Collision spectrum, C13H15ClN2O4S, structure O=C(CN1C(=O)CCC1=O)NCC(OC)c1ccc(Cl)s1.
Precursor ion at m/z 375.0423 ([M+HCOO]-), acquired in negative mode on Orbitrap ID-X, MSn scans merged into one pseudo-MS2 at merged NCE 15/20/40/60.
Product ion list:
41.9984 (20)
44.9978 (100)
56.9803 (2)
80.9803 (5)
81.9757 (5)
84.0090 (6)
98.0247 (89)
112.0404 (3)
120.9992 (4)
122.0070 (46)
137.0355 (3)
145.0406 (2)
155.0459 (2)
162.0018 (4)
179.0283 (5)
189.0127 (3)
261.0338 (15)
293.0598 (23)
329.0370 (94)
